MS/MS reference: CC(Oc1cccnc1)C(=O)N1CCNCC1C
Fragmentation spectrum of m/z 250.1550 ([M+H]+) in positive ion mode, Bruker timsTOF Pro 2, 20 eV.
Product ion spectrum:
Small peaks, up to 5%: m/z 101.108 [C5H13N2+], 98.061 [C5H8NO+], 138.092 [C8H12NO+]
Mid-size peaks, 5 to 30%: m/z 98.084 [C5H10N2+], 232.145 [C13H18N3O+]
Big peaks, over 30%: m/z 96.045 [C5H6NO+], 250.155 [C13H20N3O2+], 99.092 [C5H11N2+], 155.118 [C8H15N2O+], 127.123 [C7H15N2+]
Ion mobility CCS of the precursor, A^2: 160.5
